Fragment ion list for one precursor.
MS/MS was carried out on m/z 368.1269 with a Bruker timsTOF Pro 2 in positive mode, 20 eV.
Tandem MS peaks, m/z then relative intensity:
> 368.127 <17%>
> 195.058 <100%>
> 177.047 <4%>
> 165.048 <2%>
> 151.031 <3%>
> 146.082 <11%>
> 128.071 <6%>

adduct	[M+H]+
precursor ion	C18H23ClNO5+
fragments	195.058 C11H12ClO+; 146.082 C6H12NO3+; 128.071 C6H10NO2+
formula	C18H22ClNO5
groups	carboxylic acid, amide, benzene ring, morpholine, aryl chloride
smiles	O=C(O)CC1CN(C(=O)C2(c3cccc(Cl)c3)CCOCC2)CCO1
